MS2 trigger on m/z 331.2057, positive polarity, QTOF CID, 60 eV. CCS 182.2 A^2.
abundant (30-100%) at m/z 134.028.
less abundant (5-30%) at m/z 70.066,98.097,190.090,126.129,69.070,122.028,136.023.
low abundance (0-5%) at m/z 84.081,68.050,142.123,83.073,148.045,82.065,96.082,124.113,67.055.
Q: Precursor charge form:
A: [M+H]+
Q: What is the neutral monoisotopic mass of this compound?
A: 330.1977
Q: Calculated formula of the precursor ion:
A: C16H31N2O3S+
Q: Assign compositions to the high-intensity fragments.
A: 134.028 C4H8NO2S+; 98.097 C6H12N+; 70.066 C4H8N+
Q: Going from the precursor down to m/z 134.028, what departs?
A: C12H23NO
Q: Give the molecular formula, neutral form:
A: C16H30N2O3S
Q: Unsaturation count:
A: 3
Q: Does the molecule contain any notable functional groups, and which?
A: amide, sulfonamide
Q: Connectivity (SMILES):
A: O=S1(=O)CCCN1C(CCCC)C(=O)NC1CCCC(C)C1
